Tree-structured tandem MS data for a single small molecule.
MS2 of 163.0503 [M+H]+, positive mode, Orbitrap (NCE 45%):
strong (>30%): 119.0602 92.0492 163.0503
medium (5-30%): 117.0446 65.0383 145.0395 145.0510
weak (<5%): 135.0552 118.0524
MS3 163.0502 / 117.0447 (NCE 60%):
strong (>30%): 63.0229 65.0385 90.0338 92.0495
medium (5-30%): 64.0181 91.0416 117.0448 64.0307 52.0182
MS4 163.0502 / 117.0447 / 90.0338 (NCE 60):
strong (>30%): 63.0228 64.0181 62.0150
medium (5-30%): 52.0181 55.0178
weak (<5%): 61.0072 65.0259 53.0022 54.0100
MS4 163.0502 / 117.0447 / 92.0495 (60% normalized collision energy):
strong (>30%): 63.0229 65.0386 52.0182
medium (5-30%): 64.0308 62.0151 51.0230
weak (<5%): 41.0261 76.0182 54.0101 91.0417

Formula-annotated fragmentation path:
C8H7N2O2+, minus CH2O2 gives C7H5N2+, minus CHN gives C6H4N+
1. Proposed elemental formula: C8H6N2O2
2. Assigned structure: O=C(O)c1ccc2nc[nH]c2c1
